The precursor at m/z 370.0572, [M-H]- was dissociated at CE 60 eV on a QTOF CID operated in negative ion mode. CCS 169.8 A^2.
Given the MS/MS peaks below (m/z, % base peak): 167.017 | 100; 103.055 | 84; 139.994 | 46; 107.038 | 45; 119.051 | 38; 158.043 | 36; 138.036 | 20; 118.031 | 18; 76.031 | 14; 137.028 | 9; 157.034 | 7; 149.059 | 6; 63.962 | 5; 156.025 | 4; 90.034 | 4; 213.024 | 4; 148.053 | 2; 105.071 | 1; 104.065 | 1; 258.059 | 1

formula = C16H15F2NO5S
smiles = O=C(O)CCc1ccc(S(=O)(=O)Nc2ccc(OC(F)F)cc2)cc1
name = 3-(4-{[4-(difluoromethoxy)phenyl]sulfamoyl}phenyl)propanoic acid
